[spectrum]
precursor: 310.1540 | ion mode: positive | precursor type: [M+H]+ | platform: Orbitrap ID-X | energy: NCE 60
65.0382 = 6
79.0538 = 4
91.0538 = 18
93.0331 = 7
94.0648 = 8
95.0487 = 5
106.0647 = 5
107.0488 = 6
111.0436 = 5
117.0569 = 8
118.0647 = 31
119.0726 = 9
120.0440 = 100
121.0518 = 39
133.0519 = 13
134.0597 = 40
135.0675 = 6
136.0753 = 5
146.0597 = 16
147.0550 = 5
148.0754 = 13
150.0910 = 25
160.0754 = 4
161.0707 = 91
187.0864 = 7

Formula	C18H19N3O2
Precursor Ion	C18H20N3O2+
Smiles	COc1ccccc1N1CCN(c2nc3ccccc3o2)CC1
